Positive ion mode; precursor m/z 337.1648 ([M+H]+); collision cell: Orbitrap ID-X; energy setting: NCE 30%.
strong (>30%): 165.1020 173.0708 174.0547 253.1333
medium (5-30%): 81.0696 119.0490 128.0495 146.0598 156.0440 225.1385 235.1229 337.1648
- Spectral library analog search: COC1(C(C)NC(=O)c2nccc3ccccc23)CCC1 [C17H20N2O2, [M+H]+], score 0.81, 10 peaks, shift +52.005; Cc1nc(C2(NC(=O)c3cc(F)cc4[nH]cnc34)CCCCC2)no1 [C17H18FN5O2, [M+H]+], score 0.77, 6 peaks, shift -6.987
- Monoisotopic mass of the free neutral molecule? 336.1586
- Formulas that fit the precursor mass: C19H28OS2 (-1.9 ppm), C13H25ClN4O4 (+3.2 ppm), C19H20N4O2 (-3.3 ppm), C11H22ClFN8O (-4.1 ppm), C15H16N10 (+4.7 ppm); 23 CHNOPSFCl formulas within 5 ppm
- Give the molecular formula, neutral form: C19H20N4O2
- Annotate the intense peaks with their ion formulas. 253.1333 C16H17N2O+; 173.0708 C10H9N2O+; 165.1020 C9H13N2O+
- 2D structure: n1c(C)noc1C1(NC(=O)c2ccc3ccccc3n2)CCCCC1
